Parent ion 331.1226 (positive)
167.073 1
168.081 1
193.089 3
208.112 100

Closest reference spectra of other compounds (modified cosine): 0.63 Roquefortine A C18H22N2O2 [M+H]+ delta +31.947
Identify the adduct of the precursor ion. [M+H]+
So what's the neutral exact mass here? 330.1150
Identify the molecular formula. C16H18N4O2S
Connectivity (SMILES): CC(C)(NS(C)(=O)=O)c1cn(-c2cccc3ccccc23)nn1
Instrument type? Orbitrap ID-X
Collision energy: 20% (normalized)
